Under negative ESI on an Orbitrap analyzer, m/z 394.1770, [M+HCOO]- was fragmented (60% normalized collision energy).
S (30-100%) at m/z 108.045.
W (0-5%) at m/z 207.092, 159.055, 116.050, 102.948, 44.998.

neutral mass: 349.1790
formula: C21H23N3O2
smiles: Cc1cc(OCC2CCN(C(=O)c3cc4ccccc4[nH]3)CC2)ccn1
